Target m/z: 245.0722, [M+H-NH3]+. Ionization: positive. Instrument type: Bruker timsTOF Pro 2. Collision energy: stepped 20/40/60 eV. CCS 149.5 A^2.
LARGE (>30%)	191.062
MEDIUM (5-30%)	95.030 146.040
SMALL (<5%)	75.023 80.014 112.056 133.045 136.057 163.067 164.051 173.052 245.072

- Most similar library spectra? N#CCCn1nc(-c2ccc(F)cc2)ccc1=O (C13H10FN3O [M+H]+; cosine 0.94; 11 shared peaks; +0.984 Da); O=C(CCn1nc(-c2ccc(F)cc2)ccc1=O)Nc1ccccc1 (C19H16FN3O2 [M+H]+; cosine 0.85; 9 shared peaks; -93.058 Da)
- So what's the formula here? C13H12FN3O2
- Formula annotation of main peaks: 191.062 C10H8FN2O+, 95.030 C6H4F+
- What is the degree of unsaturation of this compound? 9
- Assigned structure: NC(=O)CCn1nc(-c2ccc(F)cc2)ccc1=O
